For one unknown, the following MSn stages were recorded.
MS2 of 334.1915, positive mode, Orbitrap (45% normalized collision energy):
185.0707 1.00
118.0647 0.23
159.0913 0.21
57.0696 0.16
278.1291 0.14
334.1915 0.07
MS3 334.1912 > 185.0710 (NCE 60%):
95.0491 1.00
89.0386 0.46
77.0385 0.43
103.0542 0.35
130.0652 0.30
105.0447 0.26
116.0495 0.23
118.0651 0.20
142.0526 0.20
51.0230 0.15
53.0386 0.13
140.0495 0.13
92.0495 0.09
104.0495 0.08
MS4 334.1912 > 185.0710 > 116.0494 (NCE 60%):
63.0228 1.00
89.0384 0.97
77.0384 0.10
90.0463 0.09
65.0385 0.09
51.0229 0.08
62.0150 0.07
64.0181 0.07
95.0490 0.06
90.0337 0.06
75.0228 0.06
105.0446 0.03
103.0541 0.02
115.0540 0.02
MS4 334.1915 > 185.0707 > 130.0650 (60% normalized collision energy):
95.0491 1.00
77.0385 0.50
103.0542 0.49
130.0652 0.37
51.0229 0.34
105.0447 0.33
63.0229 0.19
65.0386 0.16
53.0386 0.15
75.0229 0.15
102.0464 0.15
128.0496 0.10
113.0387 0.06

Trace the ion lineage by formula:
C21H24N3O+ -(C10H15N)-> C11H9N2O+ -(C2HNO)-> C9H8N+
Adduct	[M+H]+
Formula	C21H23N3O
Name	N-(4-tert-butylphenyl)-5-methyl-1-phenylpyrazole-4-carboxamide
Smiles	c1cccc(-n2ncc(C(=O)Nc3ccc(C(C)(C)C)cc3)c2C)c1
